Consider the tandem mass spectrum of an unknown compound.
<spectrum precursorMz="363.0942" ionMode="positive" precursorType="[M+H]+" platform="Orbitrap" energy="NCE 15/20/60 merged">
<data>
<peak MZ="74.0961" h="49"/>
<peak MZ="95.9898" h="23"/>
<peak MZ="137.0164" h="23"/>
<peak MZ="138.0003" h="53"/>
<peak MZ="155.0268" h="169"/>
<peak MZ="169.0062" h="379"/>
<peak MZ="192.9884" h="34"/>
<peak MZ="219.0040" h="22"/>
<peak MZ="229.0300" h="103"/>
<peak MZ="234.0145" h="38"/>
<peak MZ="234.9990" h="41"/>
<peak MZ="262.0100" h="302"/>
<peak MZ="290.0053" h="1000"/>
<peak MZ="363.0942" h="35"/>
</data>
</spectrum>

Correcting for [M+H]+, the parent compound comes out at 363.0942 - 1.0073 = 362.0869 Da.
With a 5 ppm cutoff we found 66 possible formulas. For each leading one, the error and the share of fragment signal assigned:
C16H18N4O2S2 -0.5 ppm, 100%
C10H17F3N4O5S -0.7 ppm, 75%
C9H15F4N6O3P -2.8 ppm, 74%
Fragment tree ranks C16H18N4O2S2 first (-0.5 ppm, RDBE 10).
Candidate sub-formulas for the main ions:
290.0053 C12H8N3O2S2+, loss of diethylamine (C4H11N)
262.0100 C11H8N3OS2+, loss of C5H11NO
234.0145 C10H8N3S2+, loss of C6H11NO2
74.0961 C4H12N+, loss of C12H7N3O2S2
Observed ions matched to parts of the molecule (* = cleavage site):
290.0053 *C(=O)Cn1nc(-c2cccs2)c2sc(C)nc2c1=O
262.0100 *Cn1nc(-c2cccs2)c2sc(C)nc2c1=O
74.0961 *N(CC)CC
Assigned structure CCN(CC)C(=O)Cn1nc(-c2cccs2)c2sc(C)nc2c1=O; molecular formula C16H18N4O2S2.
